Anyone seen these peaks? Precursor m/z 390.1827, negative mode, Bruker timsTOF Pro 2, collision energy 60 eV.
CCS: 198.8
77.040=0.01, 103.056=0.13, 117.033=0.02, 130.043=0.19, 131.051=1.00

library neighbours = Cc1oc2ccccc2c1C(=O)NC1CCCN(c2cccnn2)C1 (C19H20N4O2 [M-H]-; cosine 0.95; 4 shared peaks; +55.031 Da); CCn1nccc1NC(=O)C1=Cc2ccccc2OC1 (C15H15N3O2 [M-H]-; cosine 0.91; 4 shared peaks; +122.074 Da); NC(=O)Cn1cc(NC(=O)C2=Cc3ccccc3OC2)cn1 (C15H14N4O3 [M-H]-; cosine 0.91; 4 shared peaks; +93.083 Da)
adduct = [M-H]-
neutral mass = 391.1896
formula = C23H25N3O3
precursor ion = C23H24N3O3-
fragments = 131.051 C9H7O-; 103.056 C8H7-
smiles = NC(=O)C1CCN(Cc2cccc(NC(=O)C3=Cc4ccccc4OC3)c2)CC1
